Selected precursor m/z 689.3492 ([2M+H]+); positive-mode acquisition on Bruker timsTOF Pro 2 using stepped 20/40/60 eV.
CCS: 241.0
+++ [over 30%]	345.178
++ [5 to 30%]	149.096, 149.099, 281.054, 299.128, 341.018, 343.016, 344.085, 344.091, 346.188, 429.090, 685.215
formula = C17H23F3N2O2
smiles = CCOCc1ccc(CNC(=O)C2CN(C)CC2C(F)(F)F)cc1
name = (3S,4S)-N-{[4-(ethoxymethyl)phenyl]methyl}-1-methyl-4-(trifluoromethyl)pyrrolidine-3-carboxamide
